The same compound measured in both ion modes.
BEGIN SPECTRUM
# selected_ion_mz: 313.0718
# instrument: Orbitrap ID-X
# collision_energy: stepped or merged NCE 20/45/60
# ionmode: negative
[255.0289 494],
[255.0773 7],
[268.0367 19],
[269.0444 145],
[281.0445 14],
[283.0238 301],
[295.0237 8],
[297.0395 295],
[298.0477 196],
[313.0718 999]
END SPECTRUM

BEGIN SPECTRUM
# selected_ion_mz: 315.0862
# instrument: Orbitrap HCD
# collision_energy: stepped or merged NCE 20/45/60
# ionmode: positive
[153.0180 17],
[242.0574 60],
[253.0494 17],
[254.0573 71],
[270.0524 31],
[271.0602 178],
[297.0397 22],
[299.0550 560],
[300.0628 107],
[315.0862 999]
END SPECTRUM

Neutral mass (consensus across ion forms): 314.0791 from 313.0718 as [M-H]-; 314.0789 from 315.0862 as [M+H]+
Which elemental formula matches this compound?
C17H14O6
Can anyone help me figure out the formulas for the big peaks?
from the [M-H]- precursor, 298.0477 C16H10O6-; 297.0395 C16H9O6-; 283.0238 C15H7O6-; 269.0444 C15H9O5-; 255.0289 C14H7O5-
Inferred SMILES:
COc1cc(O)c2c(=O)cc(-c3ccc(O)c(OC)c3)oc2c1
Best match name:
Velutin
In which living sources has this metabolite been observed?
Lethedon tannensis, Artemisia gmelinii, Vernonanthura nudiflora, Chromolaena meridensis and others
